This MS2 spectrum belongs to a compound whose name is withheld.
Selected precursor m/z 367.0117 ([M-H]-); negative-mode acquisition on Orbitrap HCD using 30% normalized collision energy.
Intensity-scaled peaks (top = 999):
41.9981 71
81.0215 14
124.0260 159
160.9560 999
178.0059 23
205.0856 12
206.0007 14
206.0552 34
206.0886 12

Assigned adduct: [M-H]-. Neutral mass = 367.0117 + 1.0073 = 368.0190 Da.
Exam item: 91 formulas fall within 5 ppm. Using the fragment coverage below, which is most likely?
C12H10ClN6O4P 0.0 ppm, 98%
C8H15ClF2N4O4S2 -0.4 ppm, 98%
C13H10Cl2N6O3 -0.5 ppm, 98%
C13H18Cl2N2O2S2 +0.8 ppm, 98%
C12H18ClN2O3PS2 +1.3 ppm, 99%
Coverage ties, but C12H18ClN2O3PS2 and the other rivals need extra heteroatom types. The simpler C13H10Cl2N6O3 is right (-0.5 ppm; RDBE 11).
Fragment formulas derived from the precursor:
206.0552 C7H6N6O2-, loss of C6H3Cl2O
160.9560 C6H3Cl2O-, loss of C7H6N6O2
124.0260 C3H2N5O-, loss of C10H7Cl2NO2
41.9981 CNO-, loss of C12H9Cl2N5O2; cyanate
Putative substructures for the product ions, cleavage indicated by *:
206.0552 *Cc1cc(C(=O)NCc2nn[nH]n2)no1
160.9560 *Oc1c(Cl)cccc1Cl
124.0260 *C(=O)NCc1nn[nH]n1
Compound: O=C(NCc1nn[nH]n1)c1cc(COc2c(Cl)cccc2Cl)on1; Formula: C13H10Cl2N6O3
